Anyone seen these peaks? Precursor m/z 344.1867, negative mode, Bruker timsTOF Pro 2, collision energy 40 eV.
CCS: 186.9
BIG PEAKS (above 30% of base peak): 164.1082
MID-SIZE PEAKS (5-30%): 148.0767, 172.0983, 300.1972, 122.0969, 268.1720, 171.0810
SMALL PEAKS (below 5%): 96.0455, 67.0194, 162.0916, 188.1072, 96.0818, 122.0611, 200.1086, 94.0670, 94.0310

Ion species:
[M-H]-
Which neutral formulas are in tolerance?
C20H27NO4 (-0.1 ppm), C21H28FNS (+3.8 ppm), C11H26F3N7S (+5.0 ppm); 29 CHNOPSFCl formulas within 10 ppm
What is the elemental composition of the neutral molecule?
C20H27NO4
Which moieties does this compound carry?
carboxylic acid, amide, methoxy, benzene ring, piperidine
What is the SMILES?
COCC1(C(=O)O)CCCN(C(=O)CC2CC(c3ccccc3)C2)C1
Compound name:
3-(methoxymethyl)-1-[2-(3-phenylcyclobutyl)acetyl]piperidine-3-carboxylic acid
